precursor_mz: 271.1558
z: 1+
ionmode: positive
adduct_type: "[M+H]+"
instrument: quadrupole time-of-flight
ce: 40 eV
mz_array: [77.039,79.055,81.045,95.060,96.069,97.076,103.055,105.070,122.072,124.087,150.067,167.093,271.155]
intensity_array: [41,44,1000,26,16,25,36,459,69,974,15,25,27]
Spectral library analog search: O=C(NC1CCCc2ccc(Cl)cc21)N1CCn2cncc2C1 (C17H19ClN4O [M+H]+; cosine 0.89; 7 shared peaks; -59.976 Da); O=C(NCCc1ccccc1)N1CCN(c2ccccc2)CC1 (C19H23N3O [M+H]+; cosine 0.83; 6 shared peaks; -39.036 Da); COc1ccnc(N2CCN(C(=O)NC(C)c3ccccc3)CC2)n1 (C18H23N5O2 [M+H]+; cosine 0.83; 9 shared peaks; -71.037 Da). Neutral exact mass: 270.1481. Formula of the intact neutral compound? C15H18N4O. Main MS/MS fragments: 124.087 C6H10N3+; 122.072 C6H8N3+; 105.070 C8H9+; 103.055 C8H7+; 81.045 C4H5N2+; 79.055 C6H7+; 77.039 C6H5+. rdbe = 9. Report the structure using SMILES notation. CC(NC(=O)N1CCn2cncc2C1)c1ccccc1.
